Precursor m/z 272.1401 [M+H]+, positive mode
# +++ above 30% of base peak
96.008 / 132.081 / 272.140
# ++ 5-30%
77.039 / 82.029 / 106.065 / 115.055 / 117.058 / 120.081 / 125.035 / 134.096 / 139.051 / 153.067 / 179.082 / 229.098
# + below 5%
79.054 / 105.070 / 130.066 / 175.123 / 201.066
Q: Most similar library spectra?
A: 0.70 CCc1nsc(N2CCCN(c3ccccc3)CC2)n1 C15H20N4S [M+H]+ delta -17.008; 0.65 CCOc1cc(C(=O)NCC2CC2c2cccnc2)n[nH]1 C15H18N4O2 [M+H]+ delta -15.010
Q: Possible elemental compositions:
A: C10H20F3N3S (-0.7 ppm), C15H17N3O2 (+2.8 ppm), C13H22NO3P (-3.3 ppm), C14H22ClNO2 (-4.0 ppm), C11H23ClFNO3 (-8.2 ppm); 18 CHNOPSFCl formulas within 10 ppm
Q: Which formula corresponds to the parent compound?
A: C15H17N3O2
Q: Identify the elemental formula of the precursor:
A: C15H18N3O2+
Q: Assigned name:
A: 1-(1,2-oxazole-3-carbonyl)-4-phenyl-1,4-diazepane
Q: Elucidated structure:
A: O=C(c1ccon1)N1CCCN(c2ccccc2)CC1
Q: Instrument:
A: Bruker timsTOF Pro 2
Q: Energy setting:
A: stepped 20/40/60 eV
Q: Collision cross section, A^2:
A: 157.1
